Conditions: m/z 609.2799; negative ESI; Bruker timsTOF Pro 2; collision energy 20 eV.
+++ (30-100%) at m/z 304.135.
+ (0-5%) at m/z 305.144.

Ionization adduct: [2M-H]-
Which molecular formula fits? C14H21F2NO4
Parent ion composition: C28H41F4N2O8-
